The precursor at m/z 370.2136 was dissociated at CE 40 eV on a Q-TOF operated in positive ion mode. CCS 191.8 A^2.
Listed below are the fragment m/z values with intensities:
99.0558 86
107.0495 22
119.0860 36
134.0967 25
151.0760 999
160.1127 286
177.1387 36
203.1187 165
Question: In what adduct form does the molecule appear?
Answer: [M+H]+
Question: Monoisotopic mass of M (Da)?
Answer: 369.2052
Question: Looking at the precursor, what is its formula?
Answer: C21H28N3O3+
Question: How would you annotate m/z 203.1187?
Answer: C12H15N2O+
Question: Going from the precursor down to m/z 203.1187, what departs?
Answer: C9H13NO2
Question: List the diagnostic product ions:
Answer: 107.0495 = hydroxybenzyl
Question: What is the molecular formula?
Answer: C21H27N3O3
Question: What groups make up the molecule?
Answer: methoxy, tertiary amine, urea, benzene ring
Question: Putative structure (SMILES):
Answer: COc1ccc(CNC(=O)NCCN2CCc3ccccc3C2)cc1OC
Question: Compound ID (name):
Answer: 3-[(3,4-dimethoxyphenyl)methyl]-1-[2-(1,2,3,4-tetrahydroisoquinolin-2-yl)ethyl]urea
